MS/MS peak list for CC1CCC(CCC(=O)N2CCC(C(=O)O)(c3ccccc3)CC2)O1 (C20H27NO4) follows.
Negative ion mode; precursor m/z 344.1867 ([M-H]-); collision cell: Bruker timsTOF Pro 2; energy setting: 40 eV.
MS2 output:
Mass  Relative
119.053  2.6
139.074  21.7
158.097  33.4
202.124  100.0
CCS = 218.1
